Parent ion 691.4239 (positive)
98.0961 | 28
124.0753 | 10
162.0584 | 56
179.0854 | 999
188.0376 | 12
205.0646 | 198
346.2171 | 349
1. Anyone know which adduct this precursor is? [2M+H]+
2. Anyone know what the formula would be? C16H31N3O3S
3. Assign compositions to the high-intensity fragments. 162.0584 C6H12NO2S+
4. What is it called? N-[(4,4-dimethylcyclohexyl)methyl]-4-(sulfamoylmethyl)piperidine-1-carboxamide
5. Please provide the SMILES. C1(C)(C)CCC(CNC(=O)N2CCC(CS(N)(=O)=O)CC2)CC1
6. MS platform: Bruker timsTOF Pro 2
7. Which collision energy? 60 eV
8. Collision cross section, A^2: 262.6
